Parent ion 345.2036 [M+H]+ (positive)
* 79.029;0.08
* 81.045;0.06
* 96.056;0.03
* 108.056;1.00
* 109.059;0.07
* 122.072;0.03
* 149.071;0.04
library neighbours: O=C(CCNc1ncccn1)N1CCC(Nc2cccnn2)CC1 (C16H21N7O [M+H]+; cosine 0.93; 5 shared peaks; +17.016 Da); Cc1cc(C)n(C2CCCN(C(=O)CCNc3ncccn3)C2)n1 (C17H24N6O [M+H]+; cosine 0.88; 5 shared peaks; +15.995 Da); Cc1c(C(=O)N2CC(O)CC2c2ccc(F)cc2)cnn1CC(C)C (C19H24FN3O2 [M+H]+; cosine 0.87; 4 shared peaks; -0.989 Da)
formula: C17H24N6O2
smiles: COc1c(C2CCCN2C(=O)CCNc2ncccn2)c(C)nn1C
instrument: Bruker timsTOF Pro 2
collision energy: 60 eV
ccs: 181.3
